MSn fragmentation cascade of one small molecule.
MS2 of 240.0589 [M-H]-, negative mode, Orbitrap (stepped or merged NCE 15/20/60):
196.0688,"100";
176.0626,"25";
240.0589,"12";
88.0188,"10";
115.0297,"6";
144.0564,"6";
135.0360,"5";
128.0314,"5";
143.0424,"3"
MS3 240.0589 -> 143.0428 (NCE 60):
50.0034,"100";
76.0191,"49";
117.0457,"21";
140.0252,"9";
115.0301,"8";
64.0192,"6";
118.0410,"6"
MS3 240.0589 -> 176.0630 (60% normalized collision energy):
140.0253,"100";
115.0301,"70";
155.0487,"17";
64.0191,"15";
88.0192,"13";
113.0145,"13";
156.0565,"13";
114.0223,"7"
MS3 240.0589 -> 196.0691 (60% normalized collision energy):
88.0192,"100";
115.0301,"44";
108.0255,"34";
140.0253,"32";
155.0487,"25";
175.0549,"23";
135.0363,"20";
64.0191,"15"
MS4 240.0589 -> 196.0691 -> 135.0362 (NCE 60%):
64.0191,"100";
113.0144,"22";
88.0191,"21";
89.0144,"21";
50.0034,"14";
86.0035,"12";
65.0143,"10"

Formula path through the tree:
C10H8F2N3O2- -(CHFO2)-> C9H7FN3-
C10H8F2N3O2- -(CO2)-> C9H8F2N3- -(C2H4FN)-> C7H4FN2-
formula: C10H9F2N3O2
smiles: Cc1nn(CC(=O)O)c2nc(C(F)F)ccc12
